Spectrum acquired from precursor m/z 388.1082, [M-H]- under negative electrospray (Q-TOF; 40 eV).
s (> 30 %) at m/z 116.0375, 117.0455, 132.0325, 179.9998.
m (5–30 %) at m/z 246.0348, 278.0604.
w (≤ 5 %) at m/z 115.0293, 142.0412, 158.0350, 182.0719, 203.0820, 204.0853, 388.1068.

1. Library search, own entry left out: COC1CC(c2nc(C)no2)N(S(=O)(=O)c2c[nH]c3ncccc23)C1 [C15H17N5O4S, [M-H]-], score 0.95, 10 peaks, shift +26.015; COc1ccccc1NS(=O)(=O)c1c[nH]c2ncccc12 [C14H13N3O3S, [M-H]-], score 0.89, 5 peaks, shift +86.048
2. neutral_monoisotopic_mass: 389.1158
3. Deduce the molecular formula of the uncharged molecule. C17H19N5O4S
4. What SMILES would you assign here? COC1CC(c2nc(C3CC3)no2)N(S(=O)(=O)c2c[nH]c3ncccc23)C1
